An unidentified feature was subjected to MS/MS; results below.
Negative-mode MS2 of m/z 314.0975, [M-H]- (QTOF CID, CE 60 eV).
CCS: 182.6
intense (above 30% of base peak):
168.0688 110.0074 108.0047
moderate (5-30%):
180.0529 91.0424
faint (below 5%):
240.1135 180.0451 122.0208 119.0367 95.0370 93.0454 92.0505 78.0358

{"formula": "C16H17N3O2S", "smiles": "c1(NC(=O)CSc2ccccn2)ccc(C(=O)N(C)C)cc1", "name": "N,N-dimethyl-4-[2-(pyridin-2-ylsulfanyl)acetamido]benzamide"}
